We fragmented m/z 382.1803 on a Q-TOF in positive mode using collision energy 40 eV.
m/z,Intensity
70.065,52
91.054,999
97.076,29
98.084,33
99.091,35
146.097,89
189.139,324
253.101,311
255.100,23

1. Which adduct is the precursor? [M+H]+
2. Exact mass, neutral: 381.1722
3. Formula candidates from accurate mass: C10H27Cl2F2N9 (-1.1 ppm), C18H27N3O4S (+2.1 ppm), C16H26F3N3O2S (+8.5 ppm), C15H28ClF4NO3 (+9.5 ppm); 71 CHNOPSFCl formulas within 10 ppm
4. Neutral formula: C18H27N3O4S
5. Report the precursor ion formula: C18H28N3O4S+
6. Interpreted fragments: 253.101 C12H17N2O2S+; 91.054 C7H7+; 70.065 C4H8N+
7. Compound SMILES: O=C(CCN1CCN(S(=O)(=O)Cc2ccccc2)CC1)N1CCOCC1
8. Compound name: 1-(morpholin-4-yl)-3-(4-phenylmethanesulfonylpiperazin-1-yl)propan-1-one
